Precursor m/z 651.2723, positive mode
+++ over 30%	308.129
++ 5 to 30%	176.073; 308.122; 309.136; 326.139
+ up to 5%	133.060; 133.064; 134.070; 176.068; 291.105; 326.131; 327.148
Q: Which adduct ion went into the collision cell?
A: [2M+H]+
Q: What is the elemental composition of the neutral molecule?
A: C19H19NO4
Q: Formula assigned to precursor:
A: C38H39N2O8+
Q: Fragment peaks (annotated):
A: 326.139 C19H20NO4+; 308.129 C19H18NO3+; 176.073 C10H10NO2+
Q: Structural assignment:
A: O=C(O)c1cccc(CCNC(=O)C2COc3ccccc3C2)c1
Q: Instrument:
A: Bruker timsTOF Pro 2
Q: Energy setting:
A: 40 eV
Q: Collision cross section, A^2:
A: 242.7
